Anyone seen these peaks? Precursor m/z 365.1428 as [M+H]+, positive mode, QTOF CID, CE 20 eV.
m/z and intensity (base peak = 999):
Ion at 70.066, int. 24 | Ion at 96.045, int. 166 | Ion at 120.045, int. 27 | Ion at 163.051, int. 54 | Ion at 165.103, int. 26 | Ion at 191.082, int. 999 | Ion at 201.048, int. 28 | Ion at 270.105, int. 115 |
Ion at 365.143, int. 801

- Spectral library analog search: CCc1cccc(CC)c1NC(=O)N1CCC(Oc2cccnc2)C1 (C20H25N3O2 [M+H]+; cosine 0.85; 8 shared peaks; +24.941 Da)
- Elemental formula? C17H18F2N4O3
- Determine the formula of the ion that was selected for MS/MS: C17H19F2N4O3+
- Formula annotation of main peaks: 270.105 C12H14F2N3O2+
- Which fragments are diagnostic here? 70.066 = pyrrolinium (proline/pyrrolidine immonium)
- Elucidated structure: O=C(Nc1cccnc1OCC(F)F)N1CCC(Oc2cccnc2)C1
- Compound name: N-[2-(2,2-difluoroethoxy)pyridin-3-yl]-3-(pyridin-3-yloxy)pyrrolidine-1-carboxamide
